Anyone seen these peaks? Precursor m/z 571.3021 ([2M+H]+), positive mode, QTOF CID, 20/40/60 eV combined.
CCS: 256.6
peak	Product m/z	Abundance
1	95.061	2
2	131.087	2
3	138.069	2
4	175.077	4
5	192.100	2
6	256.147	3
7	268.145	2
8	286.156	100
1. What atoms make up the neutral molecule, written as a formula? C16H19N3O2
2. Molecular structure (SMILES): Cc1n[nH]c(C)c1NC(=O)c1cccc(C2CCOC2)c1
